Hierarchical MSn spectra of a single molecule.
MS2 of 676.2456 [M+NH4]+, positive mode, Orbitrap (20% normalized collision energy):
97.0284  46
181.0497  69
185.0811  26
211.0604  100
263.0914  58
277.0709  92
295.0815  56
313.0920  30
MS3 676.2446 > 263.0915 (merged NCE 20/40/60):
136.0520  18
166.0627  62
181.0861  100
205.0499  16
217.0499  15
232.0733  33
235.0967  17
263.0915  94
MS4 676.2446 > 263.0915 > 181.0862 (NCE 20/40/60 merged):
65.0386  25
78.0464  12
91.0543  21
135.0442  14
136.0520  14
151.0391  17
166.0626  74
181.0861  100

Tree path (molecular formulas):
C29H42NO17+ -(C15H27NO12)-> C14H15O5+ -(C4H2O2)-> C10H13O3+
Formula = C29H38O17
Smiles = COc1cc(C(=O)OCC2(O)COC(OCC3OC(Oc4c(OC)cc(CO)cc4OC)C(O)C(O)C3O)C2O)cc(OC)c1O
